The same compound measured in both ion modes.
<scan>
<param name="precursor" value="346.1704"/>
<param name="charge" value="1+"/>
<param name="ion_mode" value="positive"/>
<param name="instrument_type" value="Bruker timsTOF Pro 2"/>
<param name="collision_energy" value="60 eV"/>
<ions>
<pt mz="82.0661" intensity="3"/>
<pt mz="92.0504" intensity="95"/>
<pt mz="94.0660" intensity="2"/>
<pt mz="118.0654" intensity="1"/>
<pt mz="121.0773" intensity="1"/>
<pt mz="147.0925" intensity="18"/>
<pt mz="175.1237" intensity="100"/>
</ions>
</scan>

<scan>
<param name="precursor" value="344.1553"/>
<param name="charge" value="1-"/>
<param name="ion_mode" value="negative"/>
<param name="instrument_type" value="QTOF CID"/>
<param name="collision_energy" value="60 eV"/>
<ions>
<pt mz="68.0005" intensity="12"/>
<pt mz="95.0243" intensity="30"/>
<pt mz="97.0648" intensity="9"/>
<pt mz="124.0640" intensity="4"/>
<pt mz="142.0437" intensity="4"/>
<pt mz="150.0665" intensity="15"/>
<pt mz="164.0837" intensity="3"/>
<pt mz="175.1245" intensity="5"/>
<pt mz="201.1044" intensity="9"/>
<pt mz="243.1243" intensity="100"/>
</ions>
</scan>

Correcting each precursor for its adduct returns 345.1631 from 346.1704 as [M+H]+; 345.1626 from 344.1553 as [M-H]-.
FORMULA: C17H23N5OS
FRAGMENTS: from the [M+H]+ precursor, 175.1237 C11H15N2+, 147.0925 C9H11N2+, 92.0504 C6H6N+, 82.0661 C5H8N+
SMILES: c1(CN2CCCCC2C(=O)Nc2nnc(C(C)C)s2)ccncc1
